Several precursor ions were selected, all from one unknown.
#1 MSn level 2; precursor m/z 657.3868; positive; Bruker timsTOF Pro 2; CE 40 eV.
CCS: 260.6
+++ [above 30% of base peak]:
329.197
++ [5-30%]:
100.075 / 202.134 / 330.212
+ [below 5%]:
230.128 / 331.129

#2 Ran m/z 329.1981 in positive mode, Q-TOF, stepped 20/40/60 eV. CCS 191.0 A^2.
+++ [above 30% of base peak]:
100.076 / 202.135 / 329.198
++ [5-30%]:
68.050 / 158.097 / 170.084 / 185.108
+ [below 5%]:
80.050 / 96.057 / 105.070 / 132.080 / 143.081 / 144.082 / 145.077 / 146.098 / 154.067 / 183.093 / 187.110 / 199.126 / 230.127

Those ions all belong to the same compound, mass 328.1898 from 657.3868 as [2M+H]+, 328.1908 from 329.1981 as [M+H]+.
Molecular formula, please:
C18H24N4O2
Q: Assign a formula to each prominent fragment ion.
from the [M+H]+ precursor, 202.135 C12H16N3+; 185.108 C12H13N2+; 170.084 C11H10N2+; 100.076 C5H10NO+; 68.050 C4H6N+
What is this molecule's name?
(2R,4R)-N-[1-(2,5-dimethylphenyl)-5-methyl-1H-pyrazol-4-yl]-4-methoxypyrrolidine-2-carboxamide
SMILES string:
C1(C(=O)Nc2cnn(-c3cc(C)ccc3C)c2C)CC(OC)CN1
